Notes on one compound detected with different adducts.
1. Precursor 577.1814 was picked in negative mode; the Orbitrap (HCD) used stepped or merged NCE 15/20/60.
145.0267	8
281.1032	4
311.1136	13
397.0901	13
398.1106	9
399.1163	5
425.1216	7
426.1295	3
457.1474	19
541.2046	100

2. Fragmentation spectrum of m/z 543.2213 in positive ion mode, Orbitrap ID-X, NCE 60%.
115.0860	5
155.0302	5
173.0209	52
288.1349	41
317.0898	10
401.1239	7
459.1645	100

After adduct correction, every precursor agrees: 542.2120 from 577.1814 as [M+Cl]-; 542.2140 from 543.2213 as [M+H]+.
Q: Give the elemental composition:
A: C28H29F3N4O4
Q: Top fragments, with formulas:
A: from the [M+H]+ precursor, 459.1645 C23H22F3N4O3+; 173.0209 C8H4F3O+; 155.0302 C8H5F2O+
Q: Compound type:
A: Pyridines and derivatives / Bipyridines and oligopyridines
Q: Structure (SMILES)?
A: Cc1ncc(NC(=O)c2cccc(C(F)(F)F)c2)cc1-c1cnc(OC2CCOCC2)c(N2CCOCC2)c1
